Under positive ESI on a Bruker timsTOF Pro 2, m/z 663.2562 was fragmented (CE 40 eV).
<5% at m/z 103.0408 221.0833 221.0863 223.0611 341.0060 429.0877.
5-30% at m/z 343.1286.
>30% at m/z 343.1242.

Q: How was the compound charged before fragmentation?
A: [2M+Na]+
Q: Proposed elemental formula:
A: C17H18F2N2O2
Q: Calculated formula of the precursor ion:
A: C34H36F4N4NaO4+
Q: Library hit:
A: 3-[(3-fluoro-4-methoxyphenyl)methyl]-1-[(4-fluorophenyl)methyl]-3-methylurea
Q: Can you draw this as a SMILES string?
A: COc1ccc(CN(C)C(=O)NCc2ccc(F)cc2)cc1F
